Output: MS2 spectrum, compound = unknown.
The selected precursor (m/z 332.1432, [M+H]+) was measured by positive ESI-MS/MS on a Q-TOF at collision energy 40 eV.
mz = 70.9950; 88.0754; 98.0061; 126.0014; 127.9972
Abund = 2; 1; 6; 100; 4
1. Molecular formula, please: C17H21N3O2S
2. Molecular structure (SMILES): Cc1ncsc1C(=O)NCC(c1ccccc1)N1CCOCC1
